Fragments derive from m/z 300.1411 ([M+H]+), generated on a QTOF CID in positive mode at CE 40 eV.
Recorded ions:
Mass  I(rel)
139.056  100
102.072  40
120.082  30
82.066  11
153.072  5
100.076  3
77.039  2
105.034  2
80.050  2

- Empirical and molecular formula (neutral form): C15H19F2NO3
- What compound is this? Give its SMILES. FC1CC(CO)N(C(=O)CCc2ccc(OC)c(F)c2)C1
- Compound: 1-[(2S,4S)-4-fluoro-2-(hydroxymethyl)pyrrolidin-1-yl]-3-(3-fluoro-4-methoxyphenyl)propan-1-one
